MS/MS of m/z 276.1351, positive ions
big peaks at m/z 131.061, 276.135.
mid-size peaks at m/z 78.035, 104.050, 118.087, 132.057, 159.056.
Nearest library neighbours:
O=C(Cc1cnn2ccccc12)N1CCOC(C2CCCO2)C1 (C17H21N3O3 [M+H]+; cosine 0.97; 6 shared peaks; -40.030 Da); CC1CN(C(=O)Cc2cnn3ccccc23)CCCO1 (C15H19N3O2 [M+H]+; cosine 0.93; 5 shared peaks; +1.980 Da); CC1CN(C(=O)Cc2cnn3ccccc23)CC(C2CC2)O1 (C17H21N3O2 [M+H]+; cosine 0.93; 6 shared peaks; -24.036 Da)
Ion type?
[M+H]+
What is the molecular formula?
C14H17N3O3
Major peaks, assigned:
159.056 C9H7N2O+; 131.061 C8H7N2+; 118.087 C5H12NO2+; 78.035 C5H4N+
What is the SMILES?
c1ccn2ncc(CC(=O)N3CCOC(CO)C3)c2c1
Instrument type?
Bruker timsTOF Pro 2
CE:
stepped 20/40/60 eV
Collision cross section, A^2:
166.6
